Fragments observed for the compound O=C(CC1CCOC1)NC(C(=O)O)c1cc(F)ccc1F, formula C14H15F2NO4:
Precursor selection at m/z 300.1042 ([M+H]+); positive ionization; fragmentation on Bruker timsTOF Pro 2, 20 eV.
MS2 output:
69.034 26 C4H5O+; 113.060 41 C6H9O2+; 142.046 45 C7H6F2N+
143.030 2 C7H5F2O+; 171.025 8 C8H5F2O2+; 188.052 100 C8H8F2NO2+
254.098 8 C13H14F2NO2+; 300.104 52 C14H16F2NO4+
Ion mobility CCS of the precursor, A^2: 166.1
